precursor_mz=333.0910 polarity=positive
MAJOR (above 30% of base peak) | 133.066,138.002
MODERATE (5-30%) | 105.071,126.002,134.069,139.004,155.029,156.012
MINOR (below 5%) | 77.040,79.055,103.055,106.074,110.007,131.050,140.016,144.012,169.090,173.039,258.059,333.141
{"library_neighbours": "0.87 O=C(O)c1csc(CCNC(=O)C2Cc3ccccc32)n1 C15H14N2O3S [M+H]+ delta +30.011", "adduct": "[M+H]+", "candidate_formulas": "C16H16N2O4S (+1.9 ppm), C13H14F2N2O6 (+5.2 ppm), C10H19Cl2FN4O3 (+5.7 ppm), C13H20N2O4S2 (-8.2 ppm), C9H17FN2O10 (-9.0 ppm); 87 CHNOPSFCl formulas within 10 ppm", "formula": "C16H16N2O4S", "fragments": "156.012 C6H6NO2S+; 155.029 C6H7N2OS+; 144.012 C5H6NO2S+; 138.002 C6H4NOS+; 133.066 C9H9O+; 126.002 C5H4NOS+; 110.007 C5H4NS+; 105.071 C8H9+", "smiles": "O=C(O)c1csc(CCNC(=O)C2CCOc3ccccc32)n1", "instrument": "Bruker timsTOF Pro 2", "collision_energy": "40 eV", "ccs": "176.4"}
